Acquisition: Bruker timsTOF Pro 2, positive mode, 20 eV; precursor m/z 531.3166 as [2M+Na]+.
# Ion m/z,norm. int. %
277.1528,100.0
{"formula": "C13H22N2O3", "fragments": "277.1528 C13H22N2NaO3+"}
